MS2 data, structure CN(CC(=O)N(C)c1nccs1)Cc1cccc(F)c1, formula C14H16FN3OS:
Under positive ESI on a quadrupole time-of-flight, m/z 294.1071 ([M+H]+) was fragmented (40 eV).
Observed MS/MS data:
strong (>30%): 109.046 [C7H6F+]
medium (5-30%): 127.033 152.088 [C9H11FN+]
weak (<5%): 83.030 155.028 [C6H7N2OS+]
Ion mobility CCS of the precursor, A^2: 163.8
